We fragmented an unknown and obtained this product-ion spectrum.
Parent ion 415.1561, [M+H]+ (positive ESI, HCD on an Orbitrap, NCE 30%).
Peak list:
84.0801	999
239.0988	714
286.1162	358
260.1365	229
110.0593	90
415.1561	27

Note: [M+H]+ assumed; M = 415.1561 - 1.0073 = 414.1488 Da.
Formula: C19H19F5N4O, +2.2 ppm, RDBE 10 (one of 85 candidates at 5 ppm).
Sub-formulas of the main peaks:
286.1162 C13H15F3N3O+, loss of C6H5F2N
260.1365 C12H17F3N3+, loss of C7H3F2NO
239.0988 C12H13F2N2O+, loss of C7H7F3N2
84.0801 C5H10N+, loss of C14H10F5N3O; tetrahydropyridinium (piperidine type)
Pretty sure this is C(F)(F)(F)c1cccnc1N(C)C1CCCN(C(=O)Nc2c(F)cccc2F)C1 - formula checks out as C19H19F5N4O.
Stereoisomers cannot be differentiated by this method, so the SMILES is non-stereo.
